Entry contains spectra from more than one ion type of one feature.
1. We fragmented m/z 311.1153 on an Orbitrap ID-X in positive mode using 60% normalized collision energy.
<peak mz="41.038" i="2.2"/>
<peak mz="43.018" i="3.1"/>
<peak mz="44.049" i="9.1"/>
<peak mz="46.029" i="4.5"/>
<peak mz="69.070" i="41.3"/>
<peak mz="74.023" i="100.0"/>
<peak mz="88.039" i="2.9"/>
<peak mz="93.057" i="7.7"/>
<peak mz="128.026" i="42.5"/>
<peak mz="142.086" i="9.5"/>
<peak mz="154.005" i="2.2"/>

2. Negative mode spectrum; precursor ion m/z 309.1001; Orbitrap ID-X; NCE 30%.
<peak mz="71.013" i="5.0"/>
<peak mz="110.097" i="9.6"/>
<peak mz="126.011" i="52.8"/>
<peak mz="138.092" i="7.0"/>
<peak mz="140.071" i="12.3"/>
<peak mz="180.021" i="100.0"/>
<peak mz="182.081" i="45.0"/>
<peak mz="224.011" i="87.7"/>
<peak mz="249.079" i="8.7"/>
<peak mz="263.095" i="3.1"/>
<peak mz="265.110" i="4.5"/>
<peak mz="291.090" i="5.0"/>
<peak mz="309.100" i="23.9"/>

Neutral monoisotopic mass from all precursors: 310.1080 from 311.1153 as [M+H]+; 310.1074 from 309.1001 as [M-H]-.
Q: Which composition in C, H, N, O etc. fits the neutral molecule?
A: C15H19ClN2O3
Q: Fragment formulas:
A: from the [M+H]+ precursor, 142.086 C7H12NO2+; 128.026 C6H7ClN+; 74.023 C2H4NO2+; 69.070 C5H9+; 44.049 C2H6N+
Q: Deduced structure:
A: O=C(CC(NC1CCCC1)C(=O)O)Nc1cccc(Cl)c1
